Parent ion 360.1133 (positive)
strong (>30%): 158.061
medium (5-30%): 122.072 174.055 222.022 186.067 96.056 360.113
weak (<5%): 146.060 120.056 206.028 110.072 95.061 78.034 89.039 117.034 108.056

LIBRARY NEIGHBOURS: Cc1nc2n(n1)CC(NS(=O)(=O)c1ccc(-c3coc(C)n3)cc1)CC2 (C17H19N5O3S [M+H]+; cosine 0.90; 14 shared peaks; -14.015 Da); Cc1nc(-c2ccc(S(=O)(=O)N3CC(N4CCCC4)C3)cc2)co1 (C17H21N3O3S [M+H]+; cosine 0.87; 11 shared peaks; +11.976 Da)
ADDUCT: [M+H]+
FORMULA: C16H17N5O3S
SMILES: Cc1nc(-c2ccc(S(=O)(=O)NC3CCc4ncnn4C3)cc2)co1
INSTRUMENT: Bruker timsTOF Pro 2
COLLISION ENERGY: 40 eV
CCS: 184.4
